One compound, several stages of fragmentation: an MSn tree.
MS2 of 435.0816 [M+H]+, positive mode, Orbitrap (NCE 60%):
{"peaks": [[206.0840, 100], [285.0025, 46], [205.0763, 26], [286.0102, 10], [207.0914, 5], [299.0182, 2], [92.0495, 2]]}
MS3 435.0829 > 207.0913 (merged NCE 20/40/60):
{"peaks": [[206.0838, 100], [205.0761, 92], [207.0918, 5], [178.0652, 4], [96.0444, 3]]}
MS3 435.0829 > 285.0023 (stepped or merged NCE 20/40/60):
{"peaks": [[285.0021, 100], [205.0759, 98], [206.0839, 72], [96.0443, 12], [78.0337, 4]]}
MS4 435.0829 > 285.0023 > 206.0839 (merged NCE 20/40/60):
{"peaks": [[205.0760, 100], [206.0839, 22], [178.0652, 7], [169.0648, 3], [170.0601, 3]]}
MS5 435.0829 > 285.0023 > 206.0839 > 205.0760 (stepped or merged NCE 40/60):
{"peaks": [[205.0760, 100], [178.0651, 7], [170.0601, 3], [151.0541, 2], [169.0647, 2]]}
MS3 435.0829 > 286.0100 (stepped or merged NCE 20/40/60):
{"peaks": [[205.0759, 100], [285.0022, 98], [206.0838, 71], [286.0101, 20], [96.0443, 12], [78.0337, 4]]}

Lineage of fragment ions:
C22H20BrN4O+ -(C8H9BrN2O)-> C14H11N2+
C22H20BrN4O+ -(C8H10N2O)-> C14H10BrN2+ -(Br)-> C14H10N2+ -(H)-> C14H9N2+
C22H20BrN4O+ -(C8H9N2O)-> C14H11BrN2+
Empirical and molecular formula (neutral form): C22H19BrN4O
Putative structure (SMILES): O=C(CCc1c(-c2ccc(Br)cc2)nc2ccccn12)NCc1cccnc1
Putative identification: 3-[2-(4-BROMOPHENYL)IMIDAZO[1,2-A]PYRIDIN-3-YL]-N-[(PYRIDIN-3-YL)METHYL]PROPANAMIDE
